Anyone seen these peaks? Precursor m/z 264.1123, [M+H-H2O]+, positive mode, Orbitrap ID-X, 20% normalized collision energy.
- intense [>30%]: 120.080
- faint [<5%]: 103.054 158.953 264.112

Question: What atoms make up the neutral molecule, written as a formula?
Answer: C16H15N3O2
Question: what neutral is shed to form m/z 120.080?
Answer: C8H4N2O
Question: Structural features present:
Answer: alcohol; nitrile; urea; benzene ring
Question: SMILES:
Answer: N#Cc1ccc(NC(=O)NCC(O)c2ccccc2)cc1
